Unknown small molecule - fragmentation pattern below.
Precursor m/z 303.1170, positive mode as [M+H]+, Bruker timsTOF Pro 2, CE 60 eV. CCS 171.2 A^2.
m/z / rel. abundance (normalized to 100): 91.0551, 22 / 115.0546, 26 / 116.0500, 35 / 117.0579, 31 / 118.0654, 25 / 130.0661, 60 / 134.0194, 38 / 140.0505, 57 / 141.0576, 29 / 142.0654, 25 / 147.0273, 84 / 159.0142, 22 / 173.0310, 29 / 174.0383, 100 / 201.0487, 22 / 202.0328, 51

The [M+H]+ assignment implies a neutral mass of 303.1170 - 1.0073 = 302.1097 Da.
48 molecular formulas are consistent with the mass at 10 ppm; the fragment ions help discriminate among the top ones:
C13H19FN2O3S -1.1 ppm, 54%
C7H20FN6O2PS +2.4 ppm, 89%
C16H18N2O2S +2.7 ppm, 100%
C11H19ClN6S +5.6 ppm, 57%
C9H15FN8OS +7.8 ppm, 100%
Tie-break: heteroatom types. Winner C16H18N2O2S (+2.7 ppm, RDBE 9); runner-up C9H15FN8OS needs more element kinds.
Breaking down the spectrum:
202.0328 C11H8NOS+, loss of C5H11NO
174.0383 C10H8NS+, loss of C6H11NO2
173.0310 C10H7NS+, loss of C6H12NO2
159.0142 C9H5NS+, loss of C7H14NO2
91.0551 C7H7+, loss of C9H12N2O2S
Everything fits Cc1ccccc1-c1nc(C(=O)NC2(C)CCOC2)cs1, a C16H18N2O2S molecule.
